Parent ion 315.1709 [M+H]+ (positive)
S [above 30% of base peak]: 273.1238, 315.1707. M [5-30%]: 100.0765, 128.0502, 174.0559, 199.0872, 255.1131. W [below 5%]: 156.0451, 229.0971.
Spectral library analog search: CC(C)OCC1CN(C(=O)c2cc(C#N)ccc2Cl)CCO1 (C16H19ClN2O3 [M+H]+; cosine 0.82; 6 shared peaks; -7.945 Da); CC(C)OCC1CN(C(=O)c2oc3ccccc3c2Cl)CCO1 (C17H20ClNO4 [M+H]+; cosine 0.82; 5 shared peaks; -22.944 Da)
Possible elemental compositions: C10H24ClFN6O2 (+0.9 ppm), C18H22N2O3 (+1.8 ppm), C11H19FN8O2 (+6.8 ppm), C14H28ClFO4 (-7.6 ppm), C11H27FN4OS2 (+8.2 ppm); 36 CHNOPSFCl formulas within 10 ppm
Chemical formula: C18H22N2O3
Main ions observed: 273.1238 C15H17N2O3+; 255.1131 C15H15N2O2+; 100.0765 C5H10NO+
Identify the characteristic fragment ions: 100.0765 = methylene-morpholinium
Best-matching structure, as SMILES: CC(C)OCC1CN(C(=O)c2ccc3ccccc3n2)CCO1
Which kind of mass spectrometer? Bruker timsTOF Pro 2
Collision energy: 20 eV
Collision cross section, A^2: 170.0
